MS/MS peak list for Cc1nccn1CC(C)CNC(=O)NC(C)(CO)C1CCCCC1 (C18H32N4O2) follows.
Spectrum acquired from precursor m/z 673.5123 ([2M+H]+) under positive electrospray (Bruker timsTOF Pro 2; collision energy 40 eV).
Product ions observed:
# abundant, above 30% of base peak
337.2608
# less abundant, 5-30%
255.2084
# low abundance, below 5%
180.1125 197.1412 254.1851 254.1898
